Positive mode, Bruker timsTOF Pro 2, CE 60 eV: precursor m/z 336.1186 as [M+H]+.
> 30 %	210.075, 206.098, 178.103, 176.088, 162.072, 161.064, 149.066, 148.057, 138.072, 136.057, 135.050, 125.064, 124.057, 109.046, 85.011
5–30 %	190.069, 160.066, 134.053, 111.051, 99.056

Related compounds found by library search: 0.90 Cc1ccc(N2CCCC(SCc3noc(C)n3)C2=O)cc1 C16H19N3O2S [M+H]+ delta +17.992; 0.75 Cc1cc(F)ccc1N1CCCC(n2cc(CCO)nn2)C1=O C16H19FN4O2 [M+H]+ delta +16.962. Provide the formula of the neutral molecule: C16H18FN3O2S. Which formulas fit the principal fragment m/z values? 210.075 C11H13FNS+, 136.057 C8H7FN+, 109.046 C7H6F+. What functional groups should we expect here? lactam, thioether, benzene ring, aryl fluoride. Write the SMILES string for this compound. Cc1nc(CSC2CCCN(c3ccc(F)cc3C)C2=O)no1.
